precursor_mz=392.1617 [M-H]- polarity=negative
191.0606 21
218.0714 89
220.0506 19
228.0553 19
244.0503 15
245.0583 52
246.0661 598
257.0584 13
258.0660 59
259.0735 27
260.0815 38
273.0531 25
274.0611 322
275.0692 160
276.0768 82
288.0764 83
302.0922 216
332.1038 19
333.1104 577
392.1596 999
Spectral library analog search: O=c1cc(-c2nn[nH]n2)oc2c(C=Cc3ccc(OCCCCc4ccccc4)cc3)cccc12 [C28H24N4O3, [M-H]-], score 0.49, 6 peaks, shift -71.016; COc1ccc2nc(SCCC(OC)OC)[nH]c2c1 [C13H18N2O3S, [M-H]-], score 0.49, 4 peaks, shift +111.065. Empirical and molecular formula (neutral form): C22H23N3O4. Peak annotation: 302.0922 C18H12N3O2-; 288.0764 C17H10N3O2-; 276.0768 C16H10N3O2-; 274.0611 C16H8N3O2-; 246.0661 C15H8N3O-. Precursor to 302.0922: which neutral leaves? C4H10O2. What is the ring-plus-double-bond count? 13. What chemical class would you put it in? Diazanaphthalenes / Benzodiazines. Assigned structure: C#Cc1cccc(Nc2ncnc3cc(OCCOC)c(OCCOC)cc23)c1. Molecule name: Erlotinib. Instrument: Orbitrap ID-X. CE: stepped or merged NCE 20/30/60.
